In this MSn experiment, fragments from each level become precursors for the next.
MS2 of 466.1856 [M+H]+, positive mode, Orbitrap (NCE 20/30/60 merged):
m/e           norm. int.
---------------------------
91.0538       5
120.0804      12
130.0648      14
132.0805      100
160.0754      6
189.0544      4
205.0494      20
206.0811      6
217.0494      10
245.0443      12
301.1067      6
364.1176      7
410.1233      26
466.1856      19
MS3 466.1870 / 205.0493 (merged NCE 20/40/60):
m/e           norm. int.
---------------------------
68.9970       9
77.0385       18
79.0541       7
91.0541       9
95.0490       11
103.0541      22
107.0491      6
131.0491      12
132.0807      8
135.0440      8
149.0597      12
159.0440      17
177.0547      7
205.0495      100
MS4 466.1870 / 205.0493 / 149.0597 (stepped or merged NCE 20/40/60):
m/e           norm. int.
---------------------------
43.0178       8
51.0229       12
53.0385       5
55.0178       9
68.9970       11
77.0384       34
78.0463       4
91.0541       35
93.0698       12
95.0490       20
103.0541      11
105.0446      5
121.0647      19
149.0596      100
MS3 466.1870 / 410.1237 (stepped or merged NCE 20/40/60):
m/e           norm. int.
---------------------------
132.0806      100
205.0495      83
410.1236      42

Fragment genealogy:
C26H28NO7+, minus C15H19NO3 gives C11H9O4+, minus C2O2 gives C9H9O2+
C26H28NO7+, minus C4H8 gives C22H20NO7+
formula	C26H27NO7
smiles	Cc1cc(=O)oc2c3c(cc(OCC(=O)NC(Cc4ccccc4)C(=O)O)c12)OC(C)(C)CC3
